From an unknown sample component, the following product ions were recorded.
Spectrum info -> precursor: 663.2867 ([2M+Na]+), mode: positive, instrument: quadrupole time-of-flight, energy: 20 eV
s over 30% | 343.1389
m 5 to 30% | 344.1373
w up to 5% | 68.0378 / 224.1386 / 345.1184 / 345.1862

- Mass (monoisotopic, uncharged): 320.1485
- What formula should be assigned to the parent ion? C30H40N8NaO8+
- Peak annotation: 224.1386 C11H18N3O2+
- How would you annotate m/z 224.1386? C11H18N3O2+
- Formula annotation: C15H20N4O4
- Hydrogen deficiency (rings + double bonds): 8
- Does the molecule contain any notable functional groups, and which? amide; pyrrolidine; pyrazole
- Structure, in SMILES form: NC(=O)C12CCOCC1CN(C(=O)c1cnn3c1OCCC3)C2
